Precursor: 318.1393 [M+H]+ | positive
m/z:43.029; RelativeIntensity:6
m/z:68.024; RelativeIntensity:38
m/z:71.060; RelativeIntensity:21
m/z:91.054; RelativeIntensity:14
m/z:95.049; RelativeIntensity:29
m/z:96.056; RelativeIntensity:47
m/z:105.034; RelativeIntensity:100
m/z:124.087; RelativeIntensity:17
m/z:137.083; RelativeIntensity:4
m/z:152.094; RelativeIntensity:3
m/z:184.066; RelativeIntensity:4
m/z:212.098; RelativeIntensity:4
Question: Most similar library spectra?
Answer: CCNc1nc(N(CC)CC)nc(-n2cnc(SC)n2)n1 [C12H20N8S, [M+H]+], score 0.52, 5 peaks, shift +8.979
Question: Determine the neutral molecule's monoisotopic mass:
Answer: 317.1310
Question: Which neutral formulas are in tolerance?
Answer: C10H14F3N9 (-1.3 ppm), C15H19N5OS (+3.1 ppm), C14H21ClFN3O2 (+4.4 ppm); 22 CHNOPSFCl formulas within 5 ppm
Question: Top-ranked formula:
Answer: C15H19N5OS
Question: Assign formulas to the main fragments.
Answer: 212.098 C8H14N5S+, 184.066 C6H10N5S+, 137.083 C6H9N4+, 105.034 C7H5O+, 91.054 C7H7+
Question: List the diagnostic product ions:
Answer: 105.034 = benzoyl
Question: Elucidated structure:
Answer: CCNc1nc(NCC)nc(SCC(=O)c2ccccc2)n1
Question: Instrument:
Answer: Orbitrap ID-X
Question: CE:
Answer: 60% (normalized)
